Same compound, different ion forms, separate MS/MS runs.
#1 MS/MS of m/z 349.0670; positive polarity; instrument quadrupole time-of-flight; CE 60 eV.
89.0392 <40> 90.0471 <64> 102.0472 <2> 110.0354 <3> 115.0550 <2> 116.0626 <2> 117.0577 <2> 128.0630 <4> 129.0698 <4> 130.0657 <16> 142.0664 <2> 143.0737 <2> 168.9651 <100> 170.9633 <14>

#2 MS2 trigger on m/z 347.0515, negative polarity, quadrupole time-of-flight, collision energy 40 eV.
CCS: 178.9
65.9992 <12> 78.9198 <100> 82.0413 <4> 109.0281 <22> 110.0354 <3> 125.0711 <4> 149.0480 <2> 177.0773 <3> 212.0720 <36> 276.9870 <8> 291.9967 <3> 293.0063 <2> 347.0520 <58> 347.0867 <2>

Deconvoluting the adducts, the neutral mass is 348.0597 from 349.0670 as [M+H]+, 348.0588 from 347.0515 as [M-H]-.
formula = C15H17BrN4O
fragments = from the [M+H]+ precursor, 168.9651 C7H6Br+, 110.0354 C4H4N3O+, 90.0471 C7H6+, 89.0392 C7H5+
name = N-[(3-bromophenyl)methyl]-N-(cyclopropylmethyl)-5-methyl-2H-1,2,3-triazole-4-carboxamide
smiles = C(=O)(c1n[nH]nc1C)N(Cc1cccc(Br)c1)CC1CC1
